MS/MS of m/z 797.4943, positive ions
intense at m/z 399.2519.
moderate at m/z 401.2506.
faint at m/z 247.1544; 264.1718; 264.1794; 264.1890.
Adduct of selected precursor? [2M+H]+. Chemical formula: C21H30N6O2. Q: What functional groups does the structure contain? amide; methoxy; secondary amine; pyridine; pyrrolidine; pyrimidine. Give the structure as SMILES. C(C)(NC1CCN(c2nc(C(=O)N(C)C)nc(C)c2C)C1)c1ccnc(OC)c1. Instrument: Bruker timsTOF Pro 2. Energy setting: 20/40/60 eV combined.
